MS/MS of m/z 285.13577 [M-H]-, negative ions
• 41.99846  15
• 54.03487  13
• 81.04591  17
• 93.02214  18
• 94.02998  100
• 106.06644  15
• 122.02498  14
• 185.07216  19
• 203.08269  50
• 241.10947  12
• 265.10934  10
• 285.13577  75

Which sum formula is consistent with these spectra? C15H18N4O2. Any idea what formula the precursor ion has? C15H17N4O2-. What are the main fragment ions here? 203.08269 C11H11N2O2-, 185.07216 C11H9N2O-, 94.02998 C5H4NO-. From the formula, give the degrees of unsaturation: 9. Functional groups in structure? amide, pyridine, piperidine, pyrazole. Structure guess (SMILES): Cn1nccc1C1CCCCN1C(=O)c1ccc[nH]c1=O. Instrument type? Orbitrap ID-X. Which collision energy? NCE 45%.
